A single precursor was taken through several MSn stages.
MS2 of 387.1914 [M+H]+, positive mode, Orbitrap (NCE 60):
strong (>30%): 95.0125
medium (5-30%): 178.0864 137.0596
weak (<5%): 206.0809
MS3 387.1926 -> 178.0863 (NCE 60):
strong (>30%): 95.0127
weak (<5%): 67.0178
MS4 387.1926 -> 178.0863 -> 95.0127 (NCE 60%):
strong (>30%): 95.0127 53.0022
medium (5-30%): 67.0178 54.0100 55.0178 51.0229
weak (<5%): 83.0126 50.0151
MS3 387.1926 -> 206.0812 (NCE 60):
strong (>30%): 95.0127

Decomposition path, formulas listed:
C21H27N2O5+ -(C11H15NO3)-> C10H12NO2+ -(C5H9N)-> C5H3O2+
C21H27N2O5+ -(C10H15NO2)-> C11H12NO3+
1. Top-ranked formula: C21H26N2O5
2. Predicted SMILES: c1ccoc1C(=O)N1CCCCC1C(=O)NCc1ccc(OCC)c(OC)c1
